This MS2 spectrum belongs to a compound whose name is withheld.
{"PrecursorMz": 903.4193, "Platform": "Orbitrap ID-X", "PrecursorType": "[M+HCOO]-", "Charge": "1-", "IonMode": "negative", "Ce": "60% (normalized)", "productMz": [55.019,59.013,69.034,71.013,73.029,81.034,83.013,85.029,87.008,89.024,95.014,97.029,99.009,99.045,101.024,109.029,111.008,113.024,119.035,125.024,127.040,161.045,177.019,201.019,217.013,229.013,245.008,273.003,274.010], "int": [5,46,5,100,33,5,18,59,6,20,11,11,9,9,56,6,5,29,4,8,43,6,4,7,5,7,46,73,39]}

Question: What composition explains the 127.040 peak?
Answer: C6H7O3-
Question: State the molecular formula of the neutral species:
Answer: C42H66O18
Question: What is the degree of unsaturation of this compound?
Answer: 10
Question: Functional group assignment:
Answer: lactone, alcohol, methoxy, glycoside, steroid-type tetracycle
Question: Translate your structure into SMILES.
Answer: COC1CC(OC2CCC3(C)C(CCC4C3CCC3(C)C(C5=CC(=O)OC5)C(O)CC43O)C2)OC(C)C1OC1OC(COC2OC(CO)C(O)C(O)C2O)C(O)C(O)C1O
